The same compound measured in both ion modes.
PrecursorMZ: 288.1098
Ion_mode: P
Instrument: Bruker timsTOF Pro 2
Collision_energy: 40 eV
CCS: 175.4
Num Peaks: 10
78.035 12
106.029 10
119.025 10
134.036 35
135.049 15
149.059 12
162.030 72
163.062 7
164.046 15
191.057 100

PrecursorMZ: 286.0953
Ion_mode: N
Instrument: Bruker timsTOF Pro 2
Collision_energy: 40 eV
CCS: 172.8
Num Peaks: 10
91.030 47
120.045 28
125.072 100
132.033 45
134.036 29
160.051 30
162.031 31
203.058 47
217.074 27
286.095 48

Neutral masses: 287.1025 from 288.1098 as [M+H]+; 287.1026 from 286.0953 as [M-H]-.
- Formula: C13H13N5O3
- Product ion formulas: from the [M-H]- precursor, 203.058 C9H7N4O2-, 162.031 C7H4N3O2-, 134.036 C6H4N3O-, 125.072 C6H9N2O-, 91.030 C5H3N2-
- Proposed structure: O=C(c1ccc2n[nH]c(=O)n2c1)N1CC(=O)N(C2CC2)C1
